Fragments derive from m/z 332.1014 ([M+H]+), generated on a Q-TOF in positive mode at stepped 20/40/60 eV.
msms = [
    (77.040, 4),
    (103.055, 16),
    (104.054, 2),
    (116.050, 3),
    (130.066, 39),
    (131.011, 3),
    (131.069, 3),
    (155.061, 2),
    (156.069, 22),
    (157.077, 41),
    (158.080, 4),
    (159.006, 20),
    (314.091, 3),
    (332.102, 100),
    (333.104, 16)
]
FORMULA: C17H12F3N3O
FRAGMENTS: 159.006 C7H2F3O+
NAME: 2,4,6-trifluoro-N-{[2-(1H-imidazol-1-yl)phenyl]methyl}benzamide
SMILES: c1cncn1-c1ccccc1CNC(=O)c1c(F)cc(F)cc1F
